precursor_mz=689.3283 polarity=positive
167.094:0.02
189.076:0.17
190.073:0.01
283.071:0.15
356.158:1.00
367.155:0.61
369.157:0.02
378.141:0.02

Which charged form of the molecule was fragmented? [2M+Na]+. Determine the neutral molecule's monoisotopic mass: 333.1689. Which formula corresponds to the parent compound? C17H23N3O4. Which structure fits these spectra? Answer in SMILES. CCN(CC)C(=O)NC1CCN(C(C(=O)O)c2ccccc2)C1=O. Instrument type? Bruker timsTOF Pro 2. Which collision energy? 40 eV. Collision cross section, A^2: 263.3.
